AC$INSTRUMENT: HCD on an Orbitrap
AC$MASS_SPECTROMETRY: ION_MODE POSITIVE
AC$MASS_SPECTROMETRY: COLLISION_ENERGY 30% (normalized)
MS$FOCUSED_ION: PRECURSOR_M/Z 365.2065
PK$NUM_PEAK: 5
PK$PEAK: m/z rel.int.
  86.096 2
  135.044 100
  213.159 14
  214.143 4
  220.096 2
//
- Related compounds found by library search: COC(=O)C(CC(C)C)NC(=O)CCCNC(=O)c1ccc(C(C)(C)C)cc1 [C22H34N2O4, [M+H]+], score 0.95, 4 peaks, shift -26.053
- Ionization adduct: [M+H]+
- Proposed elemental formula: C19H28N2O5
- Structural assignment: COC(=O)C(CC(C)C)NC(=O)CCCNC(=O)c1ccc(OC)cc1
